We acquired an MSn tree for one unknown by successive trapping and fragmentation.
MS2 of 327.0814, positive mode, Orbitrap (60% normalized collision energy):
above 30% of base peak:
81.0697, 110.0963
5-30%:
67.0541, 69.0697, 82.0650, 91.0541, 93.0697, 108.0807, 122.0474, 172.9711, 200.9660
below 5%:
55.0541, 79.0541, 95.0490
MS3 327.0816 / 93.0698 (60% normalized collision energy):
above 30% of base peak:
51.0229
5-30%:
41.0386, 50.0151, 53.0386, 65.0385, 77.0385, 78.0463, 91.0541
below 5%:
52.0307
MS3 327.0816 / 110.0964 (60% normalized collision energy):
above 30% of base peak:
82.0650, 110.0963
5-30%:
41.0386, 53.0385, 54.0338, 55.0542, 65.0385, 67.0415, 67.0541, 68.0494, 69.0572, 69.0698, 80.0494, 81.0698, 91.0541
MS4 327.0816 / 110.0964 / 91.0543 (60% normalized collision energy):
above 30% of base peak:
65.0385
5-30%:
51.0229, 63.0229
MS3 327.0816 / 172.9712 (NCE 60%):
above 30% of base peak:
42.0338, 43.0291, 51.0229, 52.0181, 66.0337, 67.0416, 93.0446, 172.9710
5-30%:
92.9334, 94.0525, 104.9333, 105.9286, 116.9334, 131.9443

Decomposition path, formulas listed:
C13H20BrN4O+, minus C6H11BrN4O gives C7H9+
C13H20BrN4O+, minus C6H8BrN3O gives C7H12N+, minus H5N gives C7H7+
C13H20BrN4O+, minus C8H14N2O gives C5H6BrN2+
1. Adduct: [M+H]+
2. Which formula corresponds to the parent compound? C13H19BrN4O
3. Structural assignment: Cn1ncc(Br)c1CC(=O)NC12CCCC1NCC2
